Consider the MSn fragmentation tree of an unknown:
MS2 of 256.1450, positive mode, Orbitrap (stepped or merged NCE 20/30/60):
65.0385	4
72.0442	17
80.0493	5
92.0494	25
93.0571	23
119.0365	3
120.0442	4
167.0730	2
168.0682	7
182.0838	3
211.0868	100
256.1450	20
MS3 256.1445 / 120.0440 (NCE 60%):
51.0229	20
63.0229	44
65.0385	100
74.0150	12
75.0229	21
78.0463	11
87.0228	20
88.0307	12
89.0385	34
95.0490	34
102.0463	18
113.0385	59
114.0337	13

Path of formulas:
C15H18N3O+, minus C8H12N2 gives C7H6NO+
ADDUCT	[M+H]+
FORMULA	C15H17N3O
SMILES	CN(C)C(=O)c1ccc(NCc2ccncc2)cc1
NAME	N,N-dimethyl-4-{[(pyridin-4-yl)methyl]amino}benzamide
